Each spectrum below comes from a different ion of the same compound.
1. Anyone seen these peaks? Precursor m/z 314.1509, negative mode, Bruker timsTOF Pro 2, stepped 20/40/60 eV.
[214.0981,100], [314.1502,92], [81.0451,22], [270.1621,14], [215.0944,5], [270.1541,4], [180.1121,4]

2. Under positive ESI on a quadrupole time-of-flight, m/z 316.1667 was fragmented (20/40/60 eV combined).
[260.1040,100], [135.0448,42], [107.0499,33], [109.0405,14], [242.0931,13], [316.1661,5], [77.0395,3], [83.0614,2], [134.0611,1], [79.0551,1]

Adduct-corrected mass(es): 315.1582 from 314.1509 as [M-H]-; 315.1594 from 316.1667 as [M+H]+.
- Neutral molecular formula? C17H21N3O3
- Assign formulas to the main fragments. from the [M-H]- precursor, 270.1621 C16H20N3O-; 214.0981 C12H12N3O-; 81.0451 C4H5N2-
- Compound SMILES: Cc1nn(C(C)(C)C)cc1C(=O)NCc1ccc(C(=O)O)cc1
- Known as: 4-{[(1-tert-butyl-3-methyl-1H-pyrazol-4-yl)formamido]methyl}benzoic acid
